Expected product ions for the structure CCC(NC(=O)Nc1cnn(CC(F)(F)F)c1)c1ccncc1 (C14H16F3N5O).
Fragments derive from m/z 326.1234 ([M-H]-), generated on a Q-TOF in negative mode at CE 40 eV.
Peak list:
- over 30%: 97.0216	78.0353	81.0335
- 5 to 30%: 94.0422	117.0271	161.0711	94.0390	164.0488
CCS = 178.6
